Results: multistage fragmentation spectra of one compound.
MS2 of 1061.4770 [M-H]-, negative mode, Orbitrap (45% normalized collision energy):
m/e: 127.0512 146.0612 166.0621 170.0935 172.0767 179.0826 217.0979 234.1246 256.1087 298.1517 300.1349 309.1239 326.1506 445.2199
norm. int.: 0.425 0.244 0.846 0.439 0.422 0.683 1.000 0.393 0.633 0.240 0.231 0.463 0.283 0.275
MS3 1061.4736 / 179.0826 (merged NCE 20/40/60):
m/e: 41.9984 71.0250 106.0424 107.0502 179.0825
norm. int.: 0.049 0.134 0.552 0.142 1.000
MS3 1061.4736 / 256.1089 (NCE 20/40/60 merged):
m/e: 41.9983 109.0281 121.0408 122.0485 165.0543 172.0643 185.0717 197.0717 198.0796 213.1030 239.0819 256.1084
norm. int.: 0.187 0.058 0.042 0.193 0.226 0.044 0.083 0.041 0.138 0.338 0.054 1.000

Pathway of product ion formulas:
C54H65N10O13-, minus C45H54N8O11 gives C9H11N2O2-
{"formula": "C54H66N10O13", "name": "chemerin C-terminal peptide", "smiles": "CC(NC(=O)C(Cc1ccccc1)NC(=O)C(CCC(N)=O)NC(=O)CNC(=O)C1CCCN1C(=O)C(Cc1ccccc1)NC(=O)C(N)Cc1ccc(O)cc1)C(=O)NC(Cc1ccccc1)C(=O)NC(CO)C(=O)O"}
